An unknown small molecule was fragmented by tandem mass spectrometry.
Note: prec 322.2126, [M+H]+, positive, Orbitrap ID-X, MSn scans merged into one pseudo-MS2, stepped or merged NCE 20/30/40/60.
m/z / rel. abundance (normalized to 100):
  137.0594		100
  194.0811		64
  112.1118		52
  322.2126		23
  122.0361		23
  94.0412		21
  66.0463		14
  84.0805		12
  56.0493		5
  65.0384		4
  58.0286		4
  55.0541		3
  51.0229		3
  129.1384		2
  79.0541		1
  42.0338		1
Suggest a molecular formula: C17H27N3O3. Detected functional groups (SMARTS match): amide; methoxy; secondary amine; tertiary amine; benzene ring; pyrrolidine. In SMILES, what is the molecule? CCN1CCCC1CNCc1ccc(OCC(N)=O)c(OC)c1. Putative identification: 2-[4-({[(1-ethyl-2-pyrrolidinyl)methyl]amino}methyl)-2-methoxyphenoxy]acetamide.
